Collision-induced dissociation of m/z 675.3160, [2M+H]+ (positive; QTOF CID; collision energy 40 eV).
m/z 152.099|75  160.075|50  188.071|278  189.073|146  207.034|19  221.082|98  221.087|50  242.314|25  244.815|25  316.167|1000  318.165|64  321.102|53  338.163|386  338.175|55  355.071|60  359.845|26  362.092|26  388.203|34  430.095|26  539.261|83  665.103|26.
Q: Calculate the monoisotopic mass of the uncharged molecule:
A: 337.1539
Q: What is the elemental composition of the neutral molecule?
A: C18H19N5O2
Q: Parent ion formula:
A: C36H39N10O4+
Q: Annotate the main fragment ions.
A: 221.082 C13H9N4+, 188.071 C11H10NO2+, 160.075 C10H10NO+
Q: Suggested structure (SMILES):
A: Cc1cc(NC(=O)C2CC(=O)N(C)c3ccccc32)nn1CCC#N
